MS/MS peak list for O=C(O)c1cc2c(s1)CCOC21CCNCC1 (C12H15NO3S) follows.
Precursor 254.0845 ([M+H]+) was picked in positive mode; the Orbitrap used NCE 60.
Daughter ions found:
42.0337 : 100; 44.0494 : 67; 55.0540 : 12; 56.0493 : 40; 91.0539 : 22; 97.0104 : 14; 123.0257 : 14; 128.0619 : 15; 129.0695 : 14; 135.0261 : 29; 147.0262 : 15; 148.0340 : 35; 155.0159 : 15; 161.0421 : 16
